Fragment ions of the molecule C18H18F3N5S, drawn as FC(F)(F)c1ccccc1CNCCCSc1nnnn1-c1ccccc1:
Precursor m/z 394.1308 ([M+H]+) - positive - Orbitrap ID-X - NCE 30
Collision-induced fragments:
>30%	89.0292 [C3H7NS+]; 248.0717 [C11H13F3NS+]
5-30%	88.0215 [C3H6NS+]; 159.0416 [C8H6F3+]; 174.0526 [C8H7F3N+]; 188.0682 [C9H9F3N+]; 200.0340; 228.0654 [C11H12F2NS+]
<5%	163.0325; 220.0405
